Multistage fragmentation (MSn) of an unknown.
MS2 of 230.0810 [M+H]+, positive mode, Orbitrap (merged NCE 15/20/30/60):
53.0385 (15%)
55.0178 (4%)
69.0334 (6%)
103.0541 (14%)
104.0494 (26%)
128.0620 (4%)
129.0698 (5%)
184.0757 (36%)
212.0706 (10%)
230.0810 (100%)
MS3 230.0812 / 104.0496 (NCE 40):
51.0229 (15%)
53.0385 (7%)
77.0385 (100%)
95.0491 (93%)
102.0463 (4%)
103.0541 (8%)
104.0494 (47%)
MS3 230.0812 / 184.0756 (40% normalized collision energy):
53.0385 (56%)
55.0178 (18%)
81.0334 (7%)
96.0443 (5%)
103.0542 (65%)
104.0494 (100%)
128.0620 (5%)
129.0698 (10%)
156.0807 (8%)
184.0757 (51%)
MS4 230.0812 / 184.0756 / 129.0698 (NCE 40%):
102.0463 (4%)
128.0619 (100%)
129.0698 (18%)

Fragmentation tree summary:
C13H12NO3+, minus CH2O2 gives C12H10NO+, minus C2HNO gives C10H9+
Which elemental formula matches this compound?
C13H11NO3
SMILES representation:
c1cccc(-c2nc(C(=O)O)c(C3CC3)o2)c1
Record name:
5-CYCLOPROPYL-2-PHENYL-1,3-OXAZOLE-4-CARBOXYLIC ACID
